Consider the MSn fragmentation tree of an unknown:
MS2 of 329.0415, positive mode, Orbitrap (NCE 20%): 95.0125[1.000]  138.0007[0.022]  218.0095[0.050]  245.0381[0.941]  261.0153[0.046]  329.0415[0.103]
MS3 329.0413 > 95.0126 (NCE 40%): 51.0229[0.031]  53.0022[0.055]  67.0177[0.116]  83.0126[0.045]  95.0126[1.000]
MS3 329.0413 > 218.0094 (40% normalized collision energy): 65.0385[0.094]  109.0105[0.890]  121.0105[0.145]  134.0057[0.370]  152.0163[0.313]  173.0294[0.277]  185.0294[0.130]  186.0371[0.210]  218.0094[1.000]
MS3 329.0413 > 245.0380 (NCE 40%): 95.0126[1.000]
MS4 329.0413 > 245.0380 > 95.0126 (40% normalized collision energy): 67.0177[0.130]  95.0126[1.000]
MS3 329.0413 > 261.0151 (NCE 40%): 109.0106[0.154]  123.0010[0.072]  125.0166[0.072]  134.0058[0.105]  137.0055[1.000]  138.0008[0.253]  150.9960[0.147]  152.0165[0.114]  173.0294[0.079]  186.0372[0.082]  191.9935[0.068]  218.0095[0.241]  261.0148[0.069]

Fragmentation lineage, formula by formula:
C16H13N2O2S2+ -(C11H10N2S2)-> C5H3O2+
C16H13N2O2S2+ -(C5H5NO2)-> C11H8NS2+
C16H13N2O2S2+ -(C4H4S)-> C12H9N2O2S+ -(C7H6N2S)-> C5H3O2+
C16H13N2O2S2+ -(C4H4O)-> C12H9N2OS2+
In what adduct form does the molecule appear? [M+H]+
From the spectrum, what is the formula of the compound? C16H12N2O2S2
Output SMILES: O=C(c1ccco1)N1N=C(c2cccs2)CC1c1cccs1
